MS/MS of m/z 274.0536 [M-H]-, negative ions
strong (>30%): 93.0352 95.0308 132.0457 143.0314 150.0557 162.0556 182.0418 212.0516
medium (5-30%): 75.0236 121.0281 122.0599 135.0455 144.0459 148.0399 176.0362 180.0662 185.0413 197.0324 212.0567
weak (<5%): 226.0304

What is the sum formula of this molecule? C11H11F2NO5
Precursor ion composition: C11H10F2NO5-
Note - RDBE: 6
What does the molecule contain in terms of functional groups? carboxylic acid; amide; alcohol; benzene ring
Compound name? (2S)-2-{[3-(difluoromethoxy)phenyl]formamido}-3-hydroxypropanoic acid
Structure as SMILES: O=C(NC(CO)C(=O)O)c1cccc(OC(F)F)c1
MS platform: Bruker timsTOF Pro 2
Collision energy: 40 eV
CCS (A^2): 160.4
